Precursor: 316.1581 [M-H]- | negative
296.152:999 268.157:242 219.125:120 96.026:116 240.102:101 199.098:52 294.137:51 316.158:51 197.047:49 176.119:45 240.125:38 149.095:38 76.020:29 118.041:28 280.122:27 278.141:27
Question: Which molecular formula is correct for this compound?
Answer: C16H20FN5O
Question: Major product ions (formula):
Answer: 296.152 C16H18N5O-; 268.157 C15H18N5-; 240.102 C13H12N4O-; 219.125 C11H15N4O-; 96.026 C5H3FN-
Question: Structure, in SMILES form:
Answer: CC(C)c1nc(C2CCCCN2C(=O)c2ccncc2F)n[nH]1
Question: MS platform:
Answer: Bruker timsTOF Pro 2
Question: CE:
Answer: stepped 20/40/60 eV
Question: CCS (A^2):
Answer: 175.2
